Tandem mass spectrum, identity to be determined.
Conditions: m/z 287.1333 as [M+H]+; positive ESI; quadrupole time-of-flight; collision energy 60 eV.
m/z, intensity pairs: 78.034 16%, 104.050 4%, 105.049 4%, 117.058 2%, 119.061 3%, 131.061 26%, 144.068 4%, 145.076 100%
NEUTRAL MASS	286.1252
PRECURSOR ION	C15H19N4S+
FRAGMENTS	145.076 C9H9N2+, 144.068 C9H8N2+, 131.061 C8H7N2+
FORMULA	C15H18N4S
RDBE	9
GROUPS	aniline nitrogen; pyridine; imidazole; thiazole
SMILES	N(Cc1c(C)nc2ccccn12)c1ncc(CCC)s1
